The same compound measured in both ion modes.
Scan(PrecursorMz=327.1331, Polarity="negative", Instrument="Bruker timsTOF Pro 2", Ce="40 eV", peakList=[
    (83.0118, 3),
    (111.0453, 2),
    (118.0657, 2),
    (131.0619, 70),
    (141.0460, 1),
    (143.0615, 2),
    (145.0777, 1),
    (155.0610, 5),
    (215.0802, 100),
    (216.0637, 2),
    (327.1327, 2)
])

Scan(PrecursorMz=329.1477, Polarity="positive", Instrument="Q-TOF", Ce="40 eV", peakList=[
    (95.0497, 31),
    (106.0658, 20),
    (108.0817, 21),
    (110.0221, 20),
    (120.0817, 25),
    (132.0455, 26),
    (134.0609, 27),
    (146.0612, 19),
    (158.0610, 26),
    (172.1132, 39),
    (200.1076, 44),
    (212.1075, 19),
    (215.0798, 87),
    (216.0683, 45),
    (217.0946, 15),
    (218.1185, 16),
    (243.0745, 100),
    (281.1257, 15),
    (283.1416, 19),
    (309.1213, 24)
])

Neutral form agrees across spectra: 328.1404 from 327.1331 as [M-H]-; 328.1404 from 329.1477 as [M+H]+.
formula: C16H19F3N2O2
fragments: from the [M+H]+ precursor, 283.1416 C15H18F3N2+; 243.0745 C11H10F3N2O+; 215.0798 C10H10F3N2+; 110.0221 C3H3F3N+; 95.0497 C6H7O+
smiles: O=C(Nc1cccc2c1CN(CC(F)(F)F)C2)C1(O)CCCC1
